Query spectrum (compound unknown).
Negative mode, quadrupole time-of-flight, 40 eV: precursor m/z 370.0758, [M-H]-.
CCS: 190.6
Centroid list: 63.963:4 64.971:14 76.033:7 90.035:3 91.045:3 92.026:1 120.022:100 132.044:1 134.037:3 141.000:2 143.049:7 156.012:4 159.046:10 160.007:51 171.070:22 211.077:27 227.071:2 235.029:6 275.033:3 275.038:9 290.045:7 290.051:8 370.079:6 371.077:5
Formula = C19H17NO5S
Smiles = O=C(OCc1ccccc1)c1cccc(S(=O)(=O)NCc2ccco2)c1
Name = benzyl 3-{[(furan-2-yl)methyl]sulfamoyl}benzoate
